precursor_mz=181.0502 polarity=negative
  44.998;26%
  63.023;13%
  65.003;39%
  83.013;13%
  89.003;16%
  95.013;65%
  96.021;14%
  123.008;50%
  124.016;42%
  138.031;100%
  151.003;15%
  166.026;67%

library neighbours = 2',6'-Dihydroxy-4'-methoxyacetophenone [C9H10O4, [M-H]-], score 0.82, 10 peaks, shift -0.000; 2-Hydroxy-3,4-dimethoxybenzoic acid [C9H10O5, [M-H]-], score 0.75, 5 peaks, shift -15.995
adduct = [M-H]-
formula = C9H10O4
fragments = 166.026 C8H6O4-; 138.031 C7H6O3-; 124.016 C6H4O3-; 123.008 C6H3O3-; 95.013 C5H3O2-
np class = Polyketides; Phloroglucinols
name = 1-(2,4-Dihydroxy-6-methoxyphenyl)ethan-1-one
smiles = COc1cc(O)cc(O)c1C(C)=O
instrument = Orbitrap ID-X
collision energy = 60% (normalized)
